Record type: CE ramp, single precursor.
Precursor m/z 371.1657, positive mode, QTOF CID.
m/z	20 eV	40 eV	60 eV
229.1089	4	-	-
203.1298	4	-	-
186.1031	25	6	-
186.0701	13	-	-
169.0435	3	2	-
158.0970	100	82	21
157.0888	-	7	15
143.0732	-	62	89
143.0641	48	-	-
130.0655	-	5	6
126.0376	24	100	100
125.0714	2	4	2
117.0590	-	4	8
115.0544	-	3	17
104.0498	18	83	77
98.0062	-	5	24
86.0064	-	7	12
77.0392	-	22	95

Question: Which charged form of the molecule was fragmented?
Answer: [M+H]+
Question: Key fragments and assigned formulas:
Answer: 186.1031 C11H12N3+; 186.0701 C7H12N3OS+; 143.0641 C6H11N2S+; 126.0376 C6H8NS+; 98.0062 C4H4NS+; 86.0064 C3H4NS+; 77.0392 C6H5+
Question: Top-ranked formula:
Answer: C18H22N6OS
Question: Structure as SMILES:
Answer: CCC(NC(=O)NC(C)(C)c1cn(-c2ccccc2)nn1)c1nccs1
